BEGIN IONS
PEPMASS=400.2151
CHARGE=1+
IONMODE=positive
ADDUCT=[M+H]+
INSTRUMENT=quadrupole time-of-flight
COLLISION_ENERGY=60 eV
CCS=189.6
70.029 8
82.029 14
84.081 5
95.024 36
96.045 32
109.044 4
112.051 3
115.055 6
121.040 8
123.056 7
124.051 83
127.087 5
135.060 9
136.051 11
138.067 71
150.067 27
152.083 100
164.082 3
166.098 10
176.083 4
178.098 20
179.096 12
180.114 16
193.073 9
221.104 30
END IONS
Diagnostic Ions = 109.044 = fluorobenzyl
Formula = C21H26FN5O2
Groups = aniline nitrogen; urea; benzene ring; pyrimidine; aryl fluoride
Smiles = c1(C2CC2NC(=O)N2CCCN(c3nccc(OCC)n3)CC2)ccc(F)cc1
